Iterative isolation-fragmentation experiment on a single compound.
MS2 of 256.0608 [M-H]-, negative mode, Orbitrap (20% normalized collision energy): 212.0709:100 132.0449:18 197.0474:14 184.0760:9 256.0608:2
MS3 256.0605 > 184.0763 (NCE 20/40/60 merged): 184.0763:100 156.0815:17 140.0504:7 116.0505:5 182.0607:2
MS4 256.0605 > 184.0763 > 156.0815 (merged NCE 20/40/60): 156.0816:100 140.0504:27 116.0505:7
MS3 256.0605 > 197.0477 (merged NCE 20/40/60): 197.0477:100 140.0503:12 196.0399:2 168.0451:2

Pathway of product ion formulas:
C14H10NO4- -(C2O3)-> C12H10NO- -(CO)-> C11H10N-
C14H10NO4- -(C2H3O2)-> C12H7NO2-
Formula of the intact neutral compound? C14H11NO4
So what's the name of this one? 3-[(2-oxo-2,3-dihydro-1H-indol-1-yl)methyl]furan-2-carboxylic acid
Tentative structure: O=C1Cc2ccccc2N1Cc1ccoc1C(=O)O
